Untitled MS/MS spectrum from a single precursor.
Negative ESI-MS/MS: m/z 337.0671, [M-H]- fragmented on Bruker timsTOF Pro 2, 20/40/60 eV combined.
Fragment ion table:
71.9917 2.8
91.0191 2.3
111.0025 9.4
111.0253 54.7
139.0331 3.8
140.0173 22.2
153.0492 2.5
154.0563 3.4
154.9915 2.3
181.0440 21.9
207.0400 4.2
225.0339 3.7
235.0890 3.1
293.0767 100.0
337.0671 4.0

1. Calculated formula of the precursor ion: C15H14FN2O4S-
2. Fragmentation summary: 293.0767 C14H14FN2O2S-, 225.0339 C9H9N2O3S-, 181.0440 C8H9N2OS-, 111.0253 C6H4FO-, 111.0025 C4H3N2S-
3. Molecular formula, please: C15H15FN2O4S
4. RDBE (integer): 9
5. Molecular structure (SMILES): CC(C)(Oc1ccc(F)cc1)C(=O)NCc1nc(C(=O)O)cs1
